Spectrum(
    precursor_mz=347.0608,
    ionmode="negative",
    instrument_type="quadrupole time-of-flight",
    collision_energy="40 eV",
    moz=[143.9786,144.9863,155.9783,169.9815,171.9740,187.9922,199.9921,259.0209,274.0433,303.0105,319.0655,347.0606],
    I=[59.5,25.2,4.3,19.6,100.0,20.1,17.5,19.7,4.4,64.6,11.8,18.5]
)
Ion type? [M-H]-
Neutral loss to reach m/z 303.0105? C2H6N
Write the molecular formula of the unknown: C17H14ClFN2O3
How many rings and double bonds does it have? 11
Enter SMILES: O=C1NCCN(C(=O)c2cc(F)c(O)c(Cl)c2)C1c1ccccc1
